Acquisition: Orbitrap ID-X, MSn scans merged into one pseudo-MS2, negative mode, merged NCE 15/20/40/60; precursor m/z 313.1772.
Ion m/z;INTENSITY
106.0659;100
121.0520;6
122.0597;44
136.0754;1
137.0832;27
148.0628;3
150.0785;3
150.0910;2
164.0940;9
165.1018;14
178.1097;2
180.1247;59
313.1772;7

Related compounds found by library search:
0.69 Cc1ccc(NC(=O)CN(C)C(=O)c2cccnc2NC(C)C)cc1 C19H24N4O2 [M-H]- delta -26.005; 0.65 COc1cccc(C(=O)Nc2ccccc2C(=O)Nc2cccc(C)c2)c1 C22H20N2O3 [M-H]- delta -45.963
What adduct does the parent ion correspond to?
[M-H]-
Monoisotopic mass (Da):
314.1855
Which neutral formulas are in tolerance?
C13H28F2N2O2S (+1.7 ppm), C16H22N6O (-3.3 ppm), C10H27ClN6O3 (+3.7 ppm), C8H24ClFN10 (-4.2 ppm); 12 CHNOPSFCl formulas within 5 ppm
Formula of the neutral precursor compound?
C16H22N6O
Fragment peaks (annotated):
180.1247 C8H14N5-; 137.0832 C6H9N4-; 106.0659 C7H8N-
Functional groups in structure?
urea; benzene ring; pyrimidine
Top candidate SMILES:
Cc1ccccc1NC(=O)Nc1cnc(N(C)C)nc1N(C)C
